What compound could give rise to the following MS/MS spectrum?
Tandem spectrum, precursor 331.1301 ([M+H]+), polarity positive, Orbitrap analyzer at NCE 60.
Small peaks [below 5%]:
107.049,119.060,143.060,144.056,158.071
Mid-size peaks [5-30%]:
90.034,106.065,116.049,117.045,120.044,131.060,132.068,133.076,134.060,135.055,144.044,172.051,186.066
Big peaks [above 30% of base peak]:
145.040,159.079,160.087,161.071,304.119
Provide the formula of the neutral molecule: C18H14N6O. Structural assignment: O=C(Nc1ccc(-n2ccnc2)cc1)c1ccc(-n2cnnc2)cc1.
